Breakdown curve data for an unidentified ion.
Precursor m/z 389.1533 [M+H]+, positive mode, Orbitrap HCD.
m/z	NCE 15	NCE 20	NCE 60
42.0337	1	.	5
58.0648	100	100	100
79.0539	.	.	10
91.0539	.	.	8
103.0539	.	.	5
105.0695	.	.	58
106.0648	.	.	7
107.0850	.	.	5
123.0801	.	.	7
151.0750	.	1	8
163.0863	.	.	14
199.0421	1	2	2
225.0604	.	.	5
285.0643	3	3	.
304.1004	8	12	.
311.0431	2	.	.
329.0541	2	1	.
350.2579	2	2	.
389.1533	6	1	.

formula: C20H24N2O4S
smiles: COc1c(C)cc(S(=O)(=O)Nc2ccc(CC(=O)NC3CC3)cc2)cc1C
